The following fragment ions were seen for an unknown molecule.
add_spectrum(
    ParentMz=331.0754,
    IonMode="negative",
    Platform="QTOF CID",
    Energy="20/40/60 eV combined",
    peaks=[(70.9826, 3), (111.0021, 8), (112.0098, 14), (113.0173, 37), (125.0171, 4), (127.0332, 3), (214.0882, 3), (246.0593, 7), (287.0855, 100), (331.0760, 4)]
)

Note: [M-H]- assumed; M = 331.0754 + 1.0073 = 332.0827 Da.
Formula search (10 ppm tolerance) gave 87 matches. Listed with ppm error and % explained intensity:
C16H16N2O4S -1.2 ppm, 100%
C11H17ClN6O2S +1.4 ppm, 100%
C10H17N6O3PS +1.9 ppm, 100%
C11H16F4N2O3S +2.7 ppm, 100%
C9H16N8O2S2 -3.3 ppm, 100%
Fragment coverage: C16H16N2O4S equals C9H16N8O2S2. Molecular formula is C16H16N2O4S (-1.2 ppm, RDBE 10).
Breaking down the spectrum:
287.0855 C15H15N2O2S-, loss of carbon dioxide (CO2)
125.0171 C5H5N2S-, loss of C11H10O4
113.0173 C4H5N2S-, loss of C12H10O4
112.0098 C4H4N2S-, loss of C12H11O4
111.0021 C4H3N2S-, loss of C12H12O4
Bond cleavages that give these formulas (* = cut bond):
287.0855 *c1csc(CNC(=O)C2CC2c2ccccc2OC)n1
113.0173 *NCc1nc(*)cs1
112.0098 *NCc1nc(*)cs1
111.0021 *NCc1nc(*)cs1
Which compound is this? 2-({[2-(2-methoxyphenyl)cyclopropyl]formamido}methyl)-1,3-thiazole-4-carboxylic acid, C16H16N2O4S, SMILES COc1ccccc1C1CC1C(=O)NCc1nc(C(=O)O)cs1.
